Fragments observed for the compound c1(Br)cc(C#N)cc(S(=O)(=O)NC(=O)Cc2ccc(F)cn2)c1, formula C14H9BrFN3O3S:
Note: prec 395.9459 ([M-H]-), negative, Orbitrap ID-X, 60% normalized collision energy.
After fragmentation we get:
+++ [>30%]: 78.9183 [Br-]. ++ [5-30%]: 195.9397,41.9981 [CNO-],194.9557,115.0297 [C7H3N2-],63.9619 [O2S-],110.0407 [C6H5FN-]. + [<5%]: 258.9175 [C7H4BrN2O2S-],179.9448 [C7H3BrN-],116.0137 [C7H2NO-].
